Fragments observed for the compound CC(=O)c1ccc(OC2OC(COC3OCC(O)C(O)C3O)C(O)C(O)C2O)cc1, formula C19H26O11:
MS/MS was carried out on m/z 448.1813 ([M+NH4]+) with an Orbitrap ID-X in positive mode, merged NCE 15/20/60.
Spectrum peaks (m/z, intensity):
43.0178 = 9
137.0595 = 100
299.1129 = 33
